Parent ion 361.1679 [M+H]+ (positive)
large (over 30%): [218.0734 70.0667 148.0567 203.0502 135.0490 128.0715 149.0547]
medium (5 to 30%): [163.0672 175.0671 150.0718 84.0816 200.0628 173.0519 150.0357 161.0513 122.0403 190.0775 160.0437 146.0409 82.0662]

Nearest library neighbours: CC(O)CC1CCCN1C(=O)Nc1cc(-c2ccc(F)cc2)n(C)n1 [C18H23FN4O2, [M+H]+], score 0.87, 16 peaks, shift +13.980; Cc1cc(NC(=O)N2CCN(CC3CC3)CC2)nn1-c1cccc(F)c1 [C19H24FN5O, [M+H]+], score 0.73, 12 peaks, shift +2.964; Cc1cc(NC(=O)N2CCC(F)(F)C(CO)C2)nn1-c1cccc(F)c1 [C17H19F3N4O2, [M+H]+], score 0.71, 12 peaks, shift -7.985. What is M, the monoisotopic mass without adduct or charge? 360.1598. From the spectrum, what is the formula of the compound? C18H21FN4O3. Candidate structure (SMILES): COC(=O)CC1CCCN1C(=O)Nc1cc(-c2ccc(F)cc2)n(C)n1. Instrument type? Bruker timsTOF Pro 2. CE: 60 eV. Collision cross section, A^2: 186.4.
